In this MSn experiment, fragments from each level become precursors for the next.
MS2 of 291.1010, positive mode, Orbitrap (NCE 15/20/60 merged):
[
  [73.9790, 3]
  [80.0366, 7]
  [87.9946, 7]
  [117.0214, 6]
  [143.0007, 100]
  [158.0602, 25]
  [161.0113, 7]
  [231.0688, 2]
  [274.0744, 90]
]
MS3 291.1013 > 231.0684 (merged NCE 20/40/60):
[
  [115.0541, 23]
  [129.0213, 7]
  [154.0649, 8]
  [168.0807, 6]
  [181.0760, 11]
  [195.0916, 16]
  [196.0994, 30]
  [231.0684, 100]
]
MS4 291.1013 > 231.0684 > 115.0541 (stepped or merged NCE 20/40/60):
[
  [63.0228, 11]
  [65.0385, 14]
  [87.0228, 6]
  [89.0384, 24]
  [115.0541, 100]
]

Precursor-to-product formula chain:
C14H16ClN4O+ -(CH4N2O)-> C13H12ClN2+ -(C4H5ClN2)-> C9H7+
adduct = [M+H]+
formula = C14H15ClN4O
smiles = Cn1ncc(Cl)c1C(=O)NC1Cc2ccccc2C1N
